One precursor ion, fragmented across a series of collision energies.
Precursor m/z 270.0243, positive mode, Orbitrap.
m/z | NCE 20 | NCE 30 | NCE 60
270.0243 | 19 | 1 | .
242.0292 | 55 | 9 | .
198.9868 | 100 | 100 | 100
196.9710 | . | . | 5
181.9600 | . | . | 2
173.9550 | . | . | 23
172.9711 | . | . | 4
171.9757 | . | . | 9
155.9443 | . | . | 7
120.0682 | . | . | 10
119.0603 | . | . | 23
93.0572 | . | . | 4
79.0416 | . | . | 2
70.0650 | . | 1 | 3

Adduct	[M+H]+
Formula	C10H12BrN3O
Smiles	CC1C(=O)NCCN1c1ccc(Br)cn1
